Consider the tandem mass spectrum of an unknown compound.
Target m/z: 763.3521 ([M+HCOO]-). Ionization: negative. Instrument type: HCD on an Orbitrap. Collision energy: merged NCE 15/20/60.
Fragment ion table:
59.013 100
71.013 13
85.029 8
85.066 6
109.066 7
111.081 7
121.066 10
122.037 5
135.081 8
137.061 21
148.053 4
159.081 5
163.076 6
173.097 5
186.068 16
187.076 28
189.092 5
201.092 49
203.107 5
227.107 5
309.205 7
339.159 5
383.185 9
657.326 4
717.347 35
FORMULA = C38H54O13
CLASS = Steroidal glycosides
SMILES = CC(=O)OC(C)(C)C=CC(=O)C(C)(O)C1C(O)CC2(C)C3CC=C4C(C=C(OC5OC(CO)C(O)C(O)C5O)C(=O)C4(C)C)C3(C)C(=O)CC12C
